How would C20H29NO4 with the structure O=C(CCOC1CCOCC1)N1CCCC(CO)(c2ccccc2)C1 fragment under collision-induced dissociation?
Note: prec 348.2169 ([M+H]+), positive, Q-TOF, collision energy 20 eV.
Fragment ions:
348.2174 | 100 [C20H30NO4+]; 330.2067 | 3 [C20H28NO3+]; 276.1598 | 52 [C16H22NO3+]; 264.1598 | 47 [C15H22NO3+]; 258.1490 | 4 [C16H20NO2+]; 246.1493 | 34 [C15H20NO2+]; 192.1386 | 3 [C12H18NO+]; 174.1282 | 22 [C12H16N+]
